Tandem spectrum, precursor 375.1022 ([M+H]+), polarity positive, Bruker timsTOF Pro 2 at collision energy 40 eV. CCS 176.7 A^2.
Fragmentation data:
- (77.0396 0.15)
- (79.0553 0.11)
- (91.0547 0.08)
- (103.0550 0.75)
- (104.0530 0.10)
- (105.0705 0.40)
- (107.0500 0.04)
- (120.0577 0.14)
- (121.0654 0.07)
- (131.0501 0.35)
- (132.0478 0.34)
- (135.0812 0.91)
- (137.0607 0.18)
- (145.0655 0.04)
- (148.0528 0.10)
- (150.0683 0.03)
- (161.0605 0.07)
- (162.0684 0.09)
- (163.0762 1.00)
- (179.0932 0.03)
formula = C18H18N2O5S
groups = methoxy; sulfonamide; benzene ring
smiles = COc1cccc2c1OCC(NS(=O)(=O)Cc1noc3ccccc13)C2
